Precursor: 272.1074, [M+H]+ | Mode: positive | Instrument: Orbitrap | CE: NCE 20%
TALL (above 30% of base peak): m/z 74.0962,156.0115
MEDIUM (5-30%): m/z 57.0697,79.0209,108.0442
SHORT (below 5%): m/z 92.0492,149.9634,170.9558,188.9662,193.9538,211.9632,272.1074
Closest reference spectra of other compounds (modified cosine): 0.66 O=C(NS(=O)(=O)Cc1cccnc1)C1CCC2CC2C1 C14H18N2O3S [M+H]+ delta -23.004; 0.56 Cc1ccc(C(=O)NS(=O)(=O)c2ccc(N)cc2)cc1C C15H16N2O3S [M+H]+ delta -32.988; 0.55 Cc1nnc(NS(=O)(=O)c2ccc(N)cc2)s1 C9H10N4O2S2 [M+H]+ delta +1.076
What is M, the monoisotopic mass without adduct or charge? 271.0991
Which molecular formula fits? C11H17N3O3S
Fingerprint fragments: 57.0697 = butyl cation
Into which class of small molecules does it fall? Benzenesulfonamides
Annotation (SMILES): CCCCNC(=O)NS(=O)(=O)c1ccc(N)cc1
Chemical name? Carbutamide
